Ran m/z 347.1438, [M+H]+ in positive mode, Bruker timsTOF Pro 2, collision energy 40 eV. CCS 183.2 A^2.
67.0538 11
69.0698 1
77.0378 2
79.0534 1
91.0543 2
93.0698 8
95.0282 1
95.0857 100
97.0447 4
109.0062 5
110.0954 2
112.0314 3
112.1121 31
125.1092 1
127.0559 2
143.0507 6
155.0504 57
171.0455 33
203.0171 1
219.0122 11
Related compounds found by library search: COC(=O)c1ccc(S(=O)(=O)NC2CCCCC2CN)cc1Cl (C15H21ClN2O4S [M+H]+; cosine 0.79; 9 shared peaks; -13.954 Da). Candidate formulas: C15H23FN2O4S (+0.8 ppm), C11H22F3N4O3P (-4.7 ppm), C23H22OS (-7.5 ppm), C11H25ClFN4O3P (+8.2 ppm); 76 CHNOPSFCl formulas within 10 ppm. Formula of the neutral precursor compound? C15H23FN2O4S. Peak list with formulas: 219.0122 C8H8FO4S+, 155.0504 C8H8FO2+, 143.0507 C7H8FO2+, 112.1121 C7H14N+, 97.0447 C6H6F+, 95.0857 C7H11+, 93.0698 C7H9+, 67.0538 C5H7+. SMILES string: COc1cc(F)c(S(=O)(=O)NC2CCCCC2CN)cc1OC.
